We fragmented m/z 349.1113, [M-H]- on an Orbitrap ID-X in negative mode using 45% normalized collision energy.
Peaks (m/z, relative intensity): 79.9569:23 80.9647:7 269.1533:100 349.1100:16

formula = C18H22O5S
precursor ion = C18H21O5S-
fragments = 80.9647 HO3S-; 79.9569 O3S-
groups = ketone, sulfate ester, benzene ring, steroid-type tetracycle
smiles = CC12CCC3c4ccc(OS(=O)(=O)O)cc4CCC3C1CCC2=O
name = Estrone sulfate
reported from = Homo sapiens
